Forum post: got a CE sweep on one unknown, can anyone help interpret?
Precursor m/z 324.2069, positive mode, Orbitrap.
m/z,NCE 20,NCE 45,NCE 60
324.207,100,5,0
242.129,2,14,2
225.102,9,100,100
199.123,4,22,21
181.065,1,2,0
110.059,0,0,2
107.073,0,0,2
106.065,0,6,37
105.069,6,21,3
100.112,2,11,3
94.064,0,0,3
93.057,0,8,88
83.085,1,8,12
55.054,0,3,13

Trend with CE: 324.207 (C20H26N3O+) dominant early, 225.102 (C14H13N2O+) dominant late.
adduct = [M+H]+
fragments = 242.129 C14H16N3O+, 225.102 C14H13N2O+, 199.123 C13H15N2+, 106.065 C7H8N+, 105.069 C8H9+, 100.112 C6H14N+, 93.057 C6H7N+, 83.085 C6H11+
formula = C20H25N3O
smiles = O=C(Nc1cccc(CCc2ccccn2)c1)NC1CCCCC1
